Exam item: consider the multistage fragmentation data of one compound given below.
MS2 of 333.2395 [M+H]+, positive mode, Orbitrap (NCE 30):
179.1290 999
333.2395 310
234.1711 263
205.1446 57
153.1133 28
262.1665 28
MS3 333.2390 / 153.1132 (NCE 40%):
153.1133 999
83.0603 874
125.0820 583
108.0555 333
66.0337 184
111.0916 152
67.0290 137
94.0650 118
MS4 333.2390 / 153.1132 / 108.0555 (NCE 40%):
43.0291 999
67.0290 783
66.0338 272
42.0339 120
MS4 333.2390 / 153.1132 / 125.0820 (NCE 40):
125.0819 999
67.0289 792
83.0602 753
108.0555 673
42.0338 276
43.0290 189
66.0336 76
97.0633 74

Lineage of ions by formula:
C17H29N6O+, minus C10H16N2O gives C7H13N4+, minus C2H7N gives C5H6N3+
C17H29N6O+, minus C10H16N2O gives C7H13N4+, minus C2H4 gives C5H9N4+
1. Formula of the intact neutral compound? C17H28N6O
2. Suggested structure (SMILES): CCNc1cc(C)nc(N2CCN(CC(=O)N3CCCC3)CC2)n1
3. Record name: 2-{4-[4-(ethylamino)-6-methylpyrimidin-2-yl]piperazin-1-yl}-1-(pyrrolidin-1-yl)ethan-1-one
